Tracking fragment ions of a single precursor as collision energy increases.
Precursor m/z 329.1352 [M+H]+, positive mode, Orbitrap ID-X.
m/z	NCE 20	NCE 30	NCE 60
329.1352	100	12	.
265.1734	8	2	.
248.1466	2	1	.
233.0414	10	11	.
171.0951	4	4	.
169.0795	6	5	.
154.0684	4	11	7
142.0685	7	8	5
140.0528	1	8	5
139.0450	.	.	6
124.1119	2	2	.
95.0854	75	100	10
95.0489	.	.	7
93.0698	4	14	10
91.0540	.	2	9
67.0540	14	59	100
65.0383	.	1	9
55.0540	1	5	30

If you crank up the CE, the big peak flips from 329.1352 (C15H25N2O2S2+) to 67.0540 (C5H7+).
1. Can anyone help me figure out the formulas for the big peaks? 233.0414 C8H13N2O2S2+, 154.0684 C8H12NS+, 95.0854 C7H11+, 93.0698 C7H9+, 67.0540 C5H7+, 55.0540 C4H7+
2. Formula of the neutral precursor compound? C15H24N2O2S2
3. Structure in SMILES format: CC(C)c1nc(CCNS(=O)(=O)CC2CC3(CC3)C2)cs1
4. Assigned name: N-{2-[2-(propan-2-yl)-1,3-thiazol-4-yl]ethyl}-1-{spiro[2.3]hexan-5-yl}methanesulfonamide
